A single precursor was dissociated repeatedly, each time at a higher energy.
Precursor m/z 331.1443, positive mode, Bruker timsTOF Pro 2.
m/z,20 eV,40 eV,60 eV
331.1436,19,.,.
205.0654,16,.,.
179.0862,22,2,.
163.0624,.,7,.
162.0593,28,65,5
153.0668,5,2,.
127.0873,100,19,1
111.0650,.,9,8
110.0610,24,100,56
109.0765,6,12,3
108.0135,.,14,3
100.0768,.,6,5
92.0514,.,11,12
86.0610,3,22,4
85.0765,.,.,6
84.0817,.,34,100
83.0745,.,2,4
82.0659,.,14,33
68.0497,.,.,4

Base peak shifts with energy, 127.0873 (C6H11N2O+) first, then 84.0817 (C5H10N+) at the top of the ramp.
adduct	[M+H]+
fragments	205.0654 C7H13N2O3S+, 179.0862 C6H15N2O2S+, 162.0593 C6H12NO2S+, 127.0873 C6H11N2O+, 110.0610 C6H8NO+, 109.0765 C6H9N2+, 108.0135 C2H6NO2S+, 92.0514 C3H10NS+
formula	C13H22N4O4S
smiles	CCc1noc(C)c1NC(=O)NC1CCCN(S(C)(=O)=O)C1
